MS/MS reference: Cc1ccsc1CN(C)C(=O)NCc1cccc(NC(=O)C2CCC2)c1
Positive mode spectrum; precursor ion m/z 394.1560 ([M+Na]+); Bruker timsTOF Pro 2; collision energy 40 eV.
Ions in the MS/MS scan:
HIGH, >30%:
253.096 [C13H14N2NaO2+], 394.156 [C20H25N3NaO2S+]
MID, 5-30%:
366.126, 225.063 [C11H10N2NaO2+], 225.101 [C12H14N2NaO+]
LOW, <5%:
284.136 [C14H19N3NaO2+]
CCS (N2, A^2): 265.0
